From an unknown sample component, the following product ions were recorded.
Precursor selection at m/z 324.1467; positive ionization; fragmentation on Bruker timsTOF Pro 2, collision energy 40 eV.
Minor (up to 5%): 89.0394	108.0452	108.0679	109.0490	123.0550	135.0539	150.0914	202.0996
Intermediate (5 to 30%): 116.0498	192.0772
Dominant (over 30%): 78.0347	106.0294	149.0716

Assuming [M+H]+, subtracting the adduct gives 324.1467 - 1.0073 = 323.1394 Da for the neutral.
10 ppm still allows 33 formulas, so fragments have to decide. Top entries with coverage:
C14H18FN5O3 +0.2 ppm, 100%
C15H22N3O3P -1.4 ppm, 100%
C17H17N5O2 +3.7 ppm, 100%
C12H18ClN9 +6.4 ppm, 100%
C14H21N5O2S -6.7 ppm, 100%
The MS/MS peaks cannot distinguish C17H17N5O2 from C12H18ClN9. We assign C17H17N5O2 (+3.7 ppm error, RDBE 12).
Taking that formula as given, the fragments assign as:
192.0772 C9H10N3O2+, loss of C8H8N2
149.0716 C8H9N2O+, loss of C9H9N3O
116.0498 C8H6N+, loss of C9H12N4O2
106.0294 C6H4NO+, loss of C11H14N4O
89.0394 C7H5+, loss of C10H13N5O2
78.0347 C5H4N+, loss of C12H14N4O2
Q: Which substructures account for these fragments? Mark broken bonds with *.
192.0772 *C(=O)NCCNC(=O)c1cccnc1
149.0716 *CCNC(=O)c1cccnc1
116.0498 *Cc1cccc(C#N)c1
106.0294 *C(=O)c1cccnc1
Conclusion: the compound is C(CNC(=O)c1cccnc1)NC(=O)NCc1cccc(C#N)c1, formula C17H17N5O2.
